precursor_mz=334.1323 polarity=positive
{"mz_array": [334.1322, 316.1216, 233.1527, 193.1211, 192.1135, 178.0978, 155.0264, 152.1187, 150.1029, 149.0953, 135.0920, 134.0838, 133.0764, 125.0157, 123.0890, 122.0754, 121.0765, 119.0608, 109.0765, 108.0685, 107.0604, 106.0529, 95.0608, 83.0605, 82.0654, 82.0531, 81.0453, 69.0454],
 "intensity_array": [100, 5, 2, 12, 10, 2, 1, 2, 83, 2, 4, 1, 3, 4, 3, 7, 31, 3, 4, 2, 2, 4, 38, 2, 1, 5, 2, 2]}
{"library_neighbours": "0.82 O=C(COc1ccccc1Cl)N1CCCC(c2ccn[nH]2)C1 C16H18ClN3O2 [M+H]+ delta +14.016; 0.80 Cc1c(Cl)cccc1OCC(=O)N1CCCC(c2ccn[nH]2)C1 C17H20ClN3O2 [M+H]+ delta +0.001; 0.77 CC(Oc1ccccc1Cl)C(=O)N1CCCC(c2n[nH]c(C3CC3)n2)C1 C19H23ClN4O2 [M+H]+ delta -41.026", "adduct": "[M+H]+", "formula": "C17H20ClN3O2", "fragments": "192.1135 C10H14N3O+; 150.1029 C8H12N3+; 121.0765 C7H9N2+; 95.0608 C5H7N2+; 82.0531 C4H6N2+", "diagnostic_ions": "125.0157 = chlorobenzyl", "smiles": "C1CC(c2ncc[nH]2)CN(C(=O)COc2ccc(Cl)cc2C)C1", "name": "2-(4-chloro-2-methylphenoxy)-1-[3-(1H-imidazol-2-yl)piperidin-1-yl]ethan-1-one", "instrument": "Bruker timsTOF Pro 2", "collision_energy": "stepped 20/40/60 eV", "ccs": "173.8"}
